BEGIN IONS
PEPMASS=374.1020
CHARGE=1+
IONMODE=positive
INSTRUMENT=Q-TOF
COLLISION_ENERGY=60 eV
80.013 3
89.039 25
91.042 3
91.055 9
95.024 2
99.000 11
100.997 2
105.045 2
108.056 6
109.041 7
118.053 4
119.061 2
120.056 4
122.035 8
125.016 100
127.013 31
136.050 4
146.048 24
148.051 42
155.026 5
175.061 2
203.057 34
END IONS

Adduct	[M+H]+
Formula	C17H16ClN5O3
Fragments	203.057 C9H7N4O2+, 155.026 C8H8ClO+, 125.016 C7H6Cl+, 122.035 C5H4N3O+, 108.056 C5H6N3+, 99.000 C5H4Cl+, 91.055 C7H7+, 89.039 C7H5+
Smiles	COc1ccc(Cl)cc1CNC(=O)c1cnn(-c2ccc(=O)[nH]n2)c1C
